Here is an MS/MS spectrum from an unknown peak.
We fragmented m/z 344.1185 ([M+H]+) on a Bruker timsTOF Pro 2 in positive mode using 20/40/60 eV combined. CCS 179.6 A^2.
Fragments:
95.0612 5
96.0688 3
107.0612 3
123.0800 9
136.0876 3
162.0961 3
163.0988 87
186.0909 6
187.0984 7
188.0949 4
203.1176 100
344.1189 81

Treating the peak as [M+H]+ leaves a neutral of 344.1185 - 1.0073 = 343.1112 Da.
Elemental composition C16H17N5O2S (+2.7 ppm, RDBE 11), picked from 73 formulas within 10 ppm.
Peak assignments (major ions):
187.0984 C10H11N4+, loss of C6H7NO2S
107.0612 C6H7N2+, loss of C10H11N3O2S
95.0612 C5H7N2+, loss of C11H11N3O2S
Substructures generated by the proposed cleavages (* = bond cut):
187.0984 *c1cc(C)nn1-c1nc(C)cc(C)n1
107.0612 *c1nc(C)cc(C)n1
ID: Cc1cc(C)nc(-n2nc(C)cc2NS(=O)(=O)c2ccccc2)n1  FORMULA: C16H17N5O2S
